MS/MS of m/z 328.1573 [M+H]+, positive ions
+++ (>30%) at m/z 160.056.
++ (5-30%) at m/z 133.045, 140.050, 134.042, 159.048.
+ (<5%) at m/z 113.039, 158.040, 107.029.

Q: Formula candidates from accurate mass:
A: C9H20ClF2N9 (+0.6 ppm), C17H18FN5O (+1.5 ppm), C12H18F5N5 (+5.5 ppm); 36 CHNOPSFCl formulas within 10 ppm
Q: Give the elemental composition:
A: C17H18FN5O
Q: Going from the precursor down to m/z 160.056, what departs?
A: C7H12N4O
Q: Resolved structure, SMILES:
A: O=c1nc(C2CCCN(Cc3cc(F)cc4cccnc34)C2)[nH][nH]1
Q: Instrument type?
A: Bruker timsTOF Pro 2
Q: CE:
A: 60 eV
Q: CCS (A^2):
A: 173.9
